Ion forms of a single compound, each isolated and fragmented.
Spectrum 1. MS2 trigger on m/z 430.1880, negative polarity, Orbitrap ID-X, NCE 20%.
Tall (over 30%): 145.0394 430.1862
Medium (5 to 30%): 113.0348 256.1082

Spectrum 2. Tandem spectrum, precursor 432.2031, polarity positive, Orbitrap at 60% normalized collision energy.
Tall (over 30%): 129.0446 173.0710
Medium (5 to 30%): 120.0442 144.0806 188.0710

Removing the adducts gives 431.1953 from 430.1880 as [M-H]-, 431.1958 from 432.2031 as [M+H]+.
Formula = C24H25N5O3
Fragments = from the [M+H]+ precursor, 173.0710 C10H9N2O+, 144.0806 C10H10N+, 129.0446 C8H5N2+
Name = (2S)-N-[2-(1H-indol-3-yl)ethyl]-2-[2-(4-oxoquinazolin-3-yl)propanoylamino]propanamide
Smiles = CC(NC(=O)C(C)n1cnc2ccccc2c1=O)C(=O)NCCc1c[nH]c2ccccc12
